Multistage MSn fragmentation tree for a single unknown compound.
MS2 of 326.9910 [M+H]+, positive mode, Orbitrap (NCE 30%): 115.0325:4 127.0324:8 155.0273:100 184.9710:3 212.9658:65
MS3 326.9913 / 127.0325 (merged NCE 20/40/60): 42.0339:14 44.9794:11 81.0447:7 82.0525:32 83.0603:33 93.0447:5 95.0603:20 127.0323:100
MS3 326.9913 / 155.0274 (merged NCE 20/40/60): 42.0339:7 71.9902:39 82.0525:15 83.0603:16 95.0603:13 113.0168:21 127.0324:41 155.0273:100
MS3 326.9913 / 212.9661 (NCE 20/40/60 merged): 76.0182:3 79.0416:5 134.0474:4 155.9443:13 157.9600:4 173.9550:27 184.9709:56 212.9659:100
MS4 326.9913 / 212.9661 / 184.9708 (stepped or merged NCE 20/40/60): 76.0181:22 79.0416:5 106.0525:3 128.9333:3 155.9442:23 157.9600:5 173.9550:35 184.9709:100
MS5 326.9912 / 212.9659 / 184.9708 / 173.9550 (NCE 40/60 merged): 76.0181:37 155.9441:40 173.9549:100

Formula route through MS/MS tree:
C11H12BrN4OS+, minus C6H5BrN2O gives C5H7N2S+
C11H12BrN4OS+, minus C5H5BrN2 gives C6H7N2OS+
C11H12BrN4OS+, minus C4H6N2S gives C7H6BrN2O+, minus CO gives C6H6BrN2+
- What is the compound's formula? C11H11BrN4OS
- Output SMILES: Cn1ccnc1SCC(=O)Nc1ccc(Br)cn1
